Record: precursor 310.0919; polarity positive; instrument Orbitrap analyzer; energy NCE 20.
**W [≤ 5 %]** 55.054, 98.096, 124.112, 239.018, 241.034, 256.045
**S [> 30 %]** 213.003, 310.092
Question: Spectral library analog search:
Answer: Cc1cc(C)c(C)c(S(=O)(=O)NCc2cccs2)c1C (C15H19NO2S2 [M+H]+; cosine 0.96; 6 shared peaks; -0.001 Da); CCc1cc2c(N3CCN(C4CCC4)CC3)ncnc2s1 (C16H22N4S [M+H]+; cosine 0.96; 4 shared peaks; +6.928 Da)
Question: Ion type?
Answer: [M+H]+
Question: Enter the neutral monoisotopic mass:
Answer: 309.0841
Question: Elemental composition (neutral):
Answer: C14H20BrN3
Question: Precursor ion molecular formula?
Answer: C14H21BrN3+
Question: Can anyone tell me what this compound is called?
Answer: 1-(5-Bromo-6-methylpyridin-2-yl)-4-(cyclopropylmethyl)piperazine
Question: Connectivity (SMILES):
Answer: Cc1nc(N2CCN(CC3CC3)CC2)ccc1Br
